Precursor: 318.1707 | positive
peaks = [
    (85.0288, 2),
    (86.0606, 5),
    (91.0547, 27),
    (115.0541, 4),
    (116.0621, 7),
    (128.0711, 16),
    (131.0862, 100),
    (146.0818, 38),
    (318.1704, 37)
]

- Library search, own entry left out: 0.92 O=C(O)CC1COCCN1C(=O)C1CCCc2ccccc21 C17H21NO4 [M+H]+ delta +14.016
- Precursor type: [M+H]+
- Which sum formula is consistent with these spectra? C18H23NO4
- Formula, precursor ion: C18H24NO4+
- The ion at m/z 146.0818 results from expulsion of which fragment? C12H12O
- Output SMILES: c12ccccc1C(CC(=O)N1CCOC(CC(=O)O)C1)CCC2
- Which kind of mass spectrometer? Bruker timsTOF Pro 2
- CE: stepped 20/40/60 eV
- CCS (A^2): 172.0
